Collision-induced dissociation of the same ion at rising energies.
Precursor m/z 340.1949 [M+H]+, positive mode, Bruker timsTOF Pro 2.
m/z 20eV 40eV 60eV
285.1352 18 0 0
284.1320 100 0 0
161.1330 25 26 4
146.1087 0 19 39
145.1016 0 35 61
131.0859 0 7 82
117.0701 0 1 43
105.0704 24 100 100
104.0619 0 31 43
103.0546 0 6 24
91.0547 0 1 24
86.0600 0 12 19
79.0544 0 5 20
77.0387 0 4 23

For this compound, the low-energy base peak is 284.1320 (C14H22NO3S+) and the high-energy base peak is 105.0704 (C8H9+).
{"fragments": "284.1320 C14H22NO3S+, 161.1330 C12H17+, 146.1087 C11H14+, 145.1016 C11H13+, 131.0859 C10H11+, 117.0701 C9H9+, 105.0704 C8H9+, 104.0619 C8H8+", "formula": "C18H29NO3S", "smiles": "CCCS(=O)(=O)C(C)C(=O)NCCc1ccc(C(C)(C)C)cc1"}
